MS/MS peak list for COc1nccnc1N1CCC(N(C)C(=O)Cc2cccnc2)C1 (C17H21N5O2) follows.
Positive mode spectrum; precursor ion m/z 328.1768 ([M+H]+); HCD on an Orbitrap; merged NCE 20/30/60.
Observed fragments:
328.1769	1000 [C17H22N5O2+]
209.1397	841 [C10H17N4O+]
178.0974	771 [C9H12N3O+]
138.0658	316 [C6H8N3O+]
92.0491	312 [C6H6N+]
120.0441	241 [C7H6NO+]
84.0805	199 [C5H10N+]
191.1179	92 [C11H15N2O+]
108.0551	91 [C5H6N3+]
203.1179	85 [C12H15N2O+]
181.1083	82 [C8H13N4O+]
111.0549	80 [C5H7N2O+]
150.0658	73 [C7H8N3O+]
163.0736	66 [C8H9N3O+]
149.0705	57 [C8H9N2O+]
133.0759	55 [C8H9N2+]
